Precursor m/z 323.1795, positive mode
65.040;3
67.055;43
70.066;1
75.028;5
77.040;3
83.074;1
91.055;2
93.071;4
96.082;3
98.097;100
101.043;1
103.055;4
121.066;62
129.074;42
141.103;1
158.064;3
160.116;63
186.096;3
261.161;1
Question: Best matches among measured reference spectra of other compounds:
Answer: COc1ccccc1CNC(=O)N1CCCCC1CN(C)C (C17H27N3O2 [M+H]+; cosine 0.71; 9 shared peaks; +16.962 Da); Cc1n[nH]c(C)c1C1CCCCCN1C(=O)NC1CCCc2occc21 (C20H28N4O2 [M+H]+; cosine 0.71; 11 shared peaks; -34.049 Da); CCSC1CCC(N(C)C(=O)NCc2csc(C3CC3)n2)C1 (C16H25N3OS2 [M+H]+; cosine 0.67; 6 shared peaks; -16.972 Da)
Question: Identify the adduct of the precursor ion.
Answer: [M+H]+
Question: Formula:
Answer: C17H26N2O2S
Question: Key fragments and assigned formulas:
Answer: 160.116 C8H18NS+; 129.074 C7H13S+; 121.066 C8H9O+; 103.055 C8H7+; 98.097 C6H12N+; 93.071 C7H9+; 75.028 C3H7S+; 67.055 C5H7+
Question: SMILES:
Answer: CCSC1CCC(N(C)C(=O)NCCc2ccc(O)cc2)C1
Question: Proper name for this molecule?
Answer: 3-[3-(ethylsulfanyl)cyclopentyl]-1-[2-(4-hydroxyphenyl)ethyl]-3-methylurea
Question: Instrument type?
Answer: Bruker timsTOF Pro 2
Question: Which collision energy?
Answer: 40 eV
Question: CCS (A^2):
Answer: 177.0
